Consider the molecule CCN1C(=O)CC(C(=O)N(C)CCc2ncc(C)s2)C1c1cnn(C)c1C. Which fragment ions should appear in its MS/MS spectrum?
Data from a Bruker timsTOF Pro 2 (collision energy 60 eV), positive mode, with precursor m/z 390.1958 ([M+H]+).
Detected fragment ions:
mz,intensity,formula
82.0660,137,C5H8N+
94.0661,113,C6H8N+
97.0767,83,C5H9N2+
107.0614,111,C6H7N2+
108.0815,83,
109.0768,438,C6H9N2+
110.0609,141,C6H8NO+
114.0380,367,C5H8NS+
126.0382,524,C6H8NS+
133.0766,822,C8H9N2+
135.0926,999,C8H11N2+
138.0556,316,C7H8NO2+
149.0719,239,C8H9N2O+
152.1193,523,C8H14N3+
161.0722,654,C9H9N2O+
163.0873,134,C9H11N2O+
CCS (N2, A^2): 193.9
